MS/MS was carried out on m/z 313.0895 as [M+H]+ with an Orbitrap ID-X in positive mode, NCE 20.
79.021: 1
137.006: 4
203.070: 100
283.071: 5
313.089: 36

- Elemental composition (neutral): C18H16O3S
- Main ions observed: 203.070 C12H11O3+; 137.006 C7H5OS+
- What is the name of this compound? SYP-5
- Tentative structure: CC1(C)C=Cc2c(ccc(C(=O)C=Cc3cccs3)c2O)O1
